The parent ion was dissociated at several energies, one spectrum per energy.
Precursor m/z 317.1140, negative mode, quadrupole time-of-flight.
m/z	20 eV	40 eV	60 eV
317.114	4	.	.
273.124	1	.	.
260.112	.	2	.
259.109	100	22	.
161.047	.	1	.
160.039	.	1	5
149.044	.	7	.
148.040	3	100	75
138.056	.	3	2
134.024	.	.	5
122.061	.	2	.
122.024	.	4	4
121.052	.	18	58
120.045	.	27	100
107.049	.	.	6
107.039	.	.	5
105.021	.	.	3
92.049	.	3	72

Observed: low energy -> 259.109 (C14H15N2O3-) base peak; high energy -> 120.045 (C7H6NO-) base peak.
adduct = [M-H]-
fragments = 259.109 C14H15N2O3-; 148.040 C8H6NO2-; 120.045 C7H6NO-; 92.049 C6H6N-
formula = C16H18N2O5
smiles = Cc1cc(OCC(=O)O)ccc1NC(=O)Cc1c(C)noc1C
